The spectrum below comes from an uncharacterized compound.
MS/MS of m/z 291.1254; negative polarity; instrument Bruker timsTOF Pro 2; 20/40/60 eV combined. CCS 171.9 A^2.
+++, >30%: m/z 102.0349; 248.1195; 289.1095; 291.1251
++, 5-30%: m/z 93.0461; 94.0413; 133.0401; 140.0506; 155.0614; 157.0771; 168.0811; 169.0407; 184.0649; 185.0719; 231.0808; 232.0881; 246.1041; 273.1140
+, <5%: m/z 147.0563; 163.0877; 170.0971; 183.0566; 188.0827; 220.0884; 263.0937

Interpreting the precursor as [M-H]- gives M = 291.1254 + 1.0073, i.e. 292.1327 Da.
Accurate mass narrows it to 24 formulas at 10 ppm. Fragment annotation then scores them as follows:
C9H18ClFN8 -0.1 ppm, 56%
C17H16N4O +0.9 ppm, 96%
C14H17FN4O2 -3.0 ppm, 77%
C9H20N6O3S +3.1 ppm, 62%
C15H21N2O2P -4.8 ppm, 53%
With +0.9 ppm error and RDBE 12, C17H16N4O fits the fragments better than the alternatives.
Taking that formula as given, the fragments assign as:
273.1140 C17H13N4-, loss of water (H2O)
248.1195 C16H14N3-, loss of isocyanic acid (CHNO)
185.0719 C11H9N2O-, loss of C6H6N2
184.0649 C11H8N2O-, loss of C6H7N2
169.0407 C10H5N2O-, loss of C7H10N2
157.0771 C10H9N2-, loss of C7H6N2O
155.0614 C10H7N2-, loss of C7H8N2O
140.0506 C10H6N-, loss of C7H9N3O
102.0349 C7H4N-, loss of C10H11N3O
Suggested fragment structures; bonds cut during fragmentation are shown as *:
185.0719 *C(=O)NC1(c2cccc(C#N)c2)CC1
184.0649 *C(=O)NC1(c2cccc(C#N)c2)CC1
157.0771 *NC1(c2cccc(C#N)c2)CC1
155.0614 *NC1(c2cccc(C#N)c2)CC1
All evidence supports C17H16N4O with the connectivity N#Cc1cccc(C2(NC(=O)CCc3cnccn3)CC2)c1.
